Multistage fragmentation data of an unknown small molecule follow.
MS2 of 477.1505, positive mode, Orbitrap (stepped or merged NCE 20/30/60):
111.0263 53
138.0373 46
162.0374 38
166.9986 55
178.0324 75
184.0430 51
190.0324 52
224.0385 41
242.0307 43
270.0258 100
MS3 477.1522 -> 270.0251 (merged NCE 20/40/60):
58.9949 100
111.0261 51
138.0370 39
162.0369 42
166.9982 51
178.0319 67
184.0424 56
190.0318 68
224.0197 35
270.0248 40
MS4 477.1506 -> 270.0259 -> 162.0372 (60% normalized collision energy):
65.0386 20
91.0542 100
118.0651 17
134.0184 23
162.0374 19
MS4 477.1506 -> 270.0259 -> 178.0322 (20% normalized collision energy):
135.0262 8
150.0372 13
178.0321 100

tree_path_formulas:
C23H29N2O5S2+ -(C12H17NO2)-> C11H12NO3S2+ -(C2H4O2S)-> C9H8NOS+
Question: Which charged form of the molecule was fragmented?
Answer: [M+H]+
Question: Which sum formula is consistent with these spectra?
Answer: C23H28N2O5S2
Question: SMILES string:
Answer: CCOC(=O)C(CCc1ccccc1)NC1CSC(c2cccs2)CN(CC(=O)O)C1=O
Question: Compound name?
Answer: Temocapril
